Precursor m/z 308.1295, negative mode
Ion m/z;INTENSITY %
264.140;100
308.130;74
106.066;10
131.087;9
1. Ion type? [M-H]-
2. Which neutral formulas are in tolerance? C19H19NO3 (+0.9 ppm), C12H25ClN3O2P (-1.7 ppm), C12H24FN3OS2 (+7.4 ppm), C12H24NO6P (+8.6 ppm); 32 CHNOPSFCl formulas within 10 ppm
3. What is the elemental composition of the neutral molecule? C19H19NO3
4. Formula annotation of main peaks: 264.140 C18H18NO-; 131.087 C10H11-; 106.066 C7H8N-
5. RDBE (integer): 11
6. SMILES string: Cc1cccc(C2(C(=O)Nc3ccc(C)c(C(=O)O)c3)CC2)c1
7. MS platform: Bruker timsTOF Pro 2
8. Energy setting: 20 eV
9. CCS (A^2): 178.6
